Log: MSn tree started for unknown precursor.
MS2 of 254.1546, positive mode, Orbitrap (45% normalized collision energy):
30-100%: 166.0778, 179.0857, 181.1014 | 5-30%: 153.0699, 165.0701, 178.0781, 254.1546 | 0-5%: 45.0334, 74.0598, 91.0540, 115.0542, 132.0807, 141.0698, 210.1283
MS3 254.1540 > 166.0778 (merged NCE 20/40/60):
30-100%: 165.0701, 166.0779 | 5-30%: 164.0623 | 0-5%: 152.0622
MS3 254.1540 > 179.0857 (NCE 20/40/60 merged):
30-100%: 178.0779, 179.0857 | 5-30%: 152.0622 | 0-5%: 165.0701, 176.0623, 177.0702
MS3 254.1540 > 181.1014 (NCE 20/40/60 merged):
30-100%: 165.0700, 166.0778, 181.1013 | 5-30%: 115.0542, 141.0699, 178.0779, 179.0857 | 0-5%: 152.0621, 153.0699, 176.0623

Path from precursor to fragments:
C17H20NO+ -(C4H10NO)-> C13H10+
C17H20NO+ -(C3H9NO)-> C14H11+
C17H20NO+ -(C3H7NO)-> C14H13+
{"adduct": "[M+H]+", "formula": "C17H19NO", "class": "Amines", "name": "Nefopam", "smiles": "CN1CCOC(c2ccccc2)c2ccccc2C1"}
